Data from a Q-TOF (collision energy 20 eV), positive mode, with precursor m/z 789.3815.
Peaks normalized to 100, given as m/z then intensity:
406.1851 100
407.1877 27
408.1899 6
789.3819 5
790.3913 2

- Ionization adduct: [2M+Na]+
- State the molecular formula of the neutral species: C20H25N5O3
- Unsaturation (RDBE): 11
